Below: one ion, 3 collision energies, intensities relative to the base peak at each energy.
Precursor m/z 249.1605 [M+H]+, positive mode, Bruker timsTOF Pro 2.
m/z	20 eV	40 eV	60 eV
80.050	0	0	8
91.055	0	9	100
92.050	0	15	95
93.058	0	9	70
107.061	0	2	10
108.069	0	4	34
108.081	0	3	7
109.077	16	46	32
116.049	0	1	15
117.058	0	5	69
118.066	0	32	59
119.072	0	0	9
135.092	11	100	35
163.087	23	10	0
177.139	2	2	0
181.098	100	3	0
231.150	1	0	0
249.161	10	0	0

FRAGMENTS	181.098 C9H13N2O2+; 163.087 C9H11N2O+; 135.092 C8H11N2+; 118.066 C8H8N+; 117.058 C8H7N+; 116.049 C8H6N+; 109.077 C6H9N2+; 108.069 C6H8N2+
FORMULA	C14H20N2O2
SMILES	CC(O)C(=O)Nc1cccc(NC2CCCC2)c1
NAME	(2S)-N-[3-(cyclopentylamino)phenyl]-2-hydroxypropanamide
